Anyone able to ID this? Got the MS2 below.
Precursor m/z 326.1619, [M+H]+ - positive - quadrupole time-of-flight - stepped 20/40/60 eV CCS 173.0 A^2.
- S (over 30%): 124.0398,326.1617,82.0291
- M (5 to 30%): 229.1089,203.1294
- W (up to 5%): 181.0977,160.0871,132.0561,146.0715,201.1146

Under [M+H]+, neutral M equals 326.1619 - 1.0073 = 325.1546 Da.
Got 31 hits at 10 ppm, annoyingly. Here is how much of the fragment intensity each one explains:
C17H19N5O2 +2.3 ppm, 100%
C15H24N3O3P -2.8 ppm, 100%
C16H24ClN3O2 -3.3 ppm, 100%
C12H20ClN9 +4.9 ppm, 100%
No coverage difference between C17H19N5O2 and C12H20ClN9 was observed; formula = C17H19N5O2 (+2.3 ppm, RDBE 11).
So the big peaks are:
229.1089 C12H13N4O+, loss of C5H7NO
203.1294 C11H15N4+, loss of C6H5NO2
181.0977 C9H13N2O2+, loss of C8H7N3
124.0398 C6H6NO2+, loss of C11H14N4
82.0291 C4H4NO+, loss of C13H16N4O
These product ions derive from Cc1noc(C)c1C(=O)N1CCCN(c2ncccc2C#N)CC1, molecular formula C17H19N5O2.
